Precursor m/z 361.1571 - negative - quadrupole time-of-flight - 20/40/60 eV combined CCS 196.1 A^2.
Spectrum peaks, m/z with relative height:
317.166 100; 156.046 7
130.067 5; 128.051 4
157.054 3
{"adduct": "[M-H]-", "neutral_mass": "362.1630", "candidate_formulas": "C16H24F2N2O5 (-2.6 ppm), C22H22N2O3 (+3.7 ppm), C16H30ClF3OS (-3.9 ppm), C22H25ClF2 (+8.5 ppm); 72 CHNOPSFCl formulas within 10 ppm", "formula": "C22H22N2O3", "fragments": "317.166 C21H21N2O-, 156.046 C10H6NO-, 130.067 C9H8N-, 128.051 C9H6N-", "smiles": "O=C(Cc1c[nH]c2ccccc12)N1CCC(C(=O)O)(c2ccccc2)CC1"}
